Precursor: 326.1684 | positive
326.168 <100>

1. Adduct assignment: [M+H]+
2. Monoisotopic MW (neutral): 325.1613
3. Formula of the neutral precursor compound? C19H23N3S
4. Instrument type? Orbitrap ID-X
5. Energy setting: NCE 20%
